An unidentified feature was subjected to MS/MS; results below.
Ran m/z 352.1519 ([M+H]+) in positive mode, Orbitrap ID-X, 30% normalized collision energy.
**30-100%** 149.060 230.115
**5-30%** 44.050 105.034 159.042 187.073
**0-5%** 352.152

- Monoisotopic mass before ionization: 351.1446
- Formula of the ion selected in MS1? C19H21F3NO2+
- Assign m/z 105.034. C7H5O+
- Do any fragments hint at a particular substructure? 105.034 = benzoyl
- Formula: C19H20F3NO2
- What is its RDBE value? 9
- Compound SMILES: CC(Cc1cccc(C(F)(F)F)c1)NCCOC(=O)c1ccccc1
- Library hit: benfluorex
